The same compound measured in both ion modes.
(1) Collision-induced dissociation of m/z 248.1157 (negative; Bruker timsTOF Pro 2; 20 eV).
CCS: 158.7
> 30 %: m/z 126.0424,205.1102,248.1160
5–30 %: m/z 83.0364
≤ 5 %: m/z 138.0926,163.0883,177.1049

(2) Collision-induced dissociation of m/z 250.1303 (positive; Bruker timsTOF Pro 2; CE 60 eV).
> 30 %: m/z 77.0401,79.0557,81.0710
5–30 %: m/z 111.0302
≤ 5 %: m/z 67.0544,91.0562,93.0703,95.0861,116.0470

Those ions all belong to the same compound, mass 249.1230 from 248.1157 as [M-H]-; 249.1230 from 250.1303 as [M+H]+.
FORMULA: C11H15N5O2
FRAGMENTS: from the [M-H]- precursor, 205.1102 C10H13N4O-, 126.0424 C3H4N5O-, 83.0364 C2H3N4-
SMILES: NC(=O)c1[nH]nnc1NC(=O)CC1C=CCCC1
